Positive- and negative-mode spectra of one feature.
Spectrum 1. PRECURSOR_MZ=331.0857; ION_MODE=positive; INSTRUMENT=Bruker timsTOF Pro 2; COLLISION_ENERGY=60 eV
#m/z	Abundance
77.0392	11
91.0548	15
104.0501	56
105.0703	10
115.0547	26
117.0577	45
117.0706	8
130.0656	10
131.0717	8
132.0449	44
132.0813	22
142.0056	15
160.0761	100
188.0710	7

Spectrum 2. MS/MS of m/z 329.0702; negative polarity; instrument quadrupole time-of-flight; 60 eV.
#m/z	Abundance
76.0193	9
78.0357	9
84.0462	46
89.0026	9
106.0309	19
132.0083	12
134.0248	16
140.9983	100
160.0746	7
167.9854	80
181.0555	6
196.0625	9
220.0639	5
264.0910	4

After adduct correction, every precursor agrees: 330.0784 from 331.0857 as [M+H]+; 330.0775 from 329.0702 as [M-H]-.
What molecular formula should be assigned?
C17H15ClN2O3
Annotate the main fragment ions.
from the [M-H]- precursor, 167.9854 C7H3ClNO2-; 140.9983 C9HO2-; 134.0248 C7H4NO2-; 106.0309 C6H4NO-; 84.0462 C4H6NO-
SMILES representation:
O=C(Nc1ccc(O)c(Cl)c1)c1cccc(N2CCCC2=O)c1
